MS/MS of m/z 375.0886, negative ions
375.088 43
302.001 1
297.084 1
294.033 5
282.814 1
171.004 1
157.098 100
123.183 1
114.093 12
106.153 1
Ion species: [M+HCOO]-
From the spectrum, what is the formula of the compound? C15H20Cl2N2O2
For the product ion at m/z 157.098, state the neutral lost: C9H8Cl2O2
Output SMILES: O=C(NCCc1cc(Cl)cc(Cl)c1)NC1CCCOCC1
Which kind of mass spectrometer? Bruker timsTOF Pro 2
Which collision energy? 20/40/60 eV combined
Collision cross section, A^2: 188.2
